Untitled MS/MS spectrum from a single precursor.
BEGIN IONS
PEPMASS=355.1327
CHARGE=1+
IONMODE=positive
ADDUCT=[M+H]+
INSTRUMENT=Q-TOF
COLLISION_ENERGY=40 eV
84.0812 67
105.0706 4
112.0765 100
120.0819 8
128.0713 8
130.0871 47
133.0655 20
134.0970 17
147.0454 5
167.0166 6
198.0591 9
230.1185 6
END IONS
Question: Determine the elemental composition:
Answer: C16H22N2O5S
Question: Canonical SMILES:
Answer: CNS(=O)(=O)c1ccc(CCC(=O)N2CCCC(C(=O)O)C2)cc1
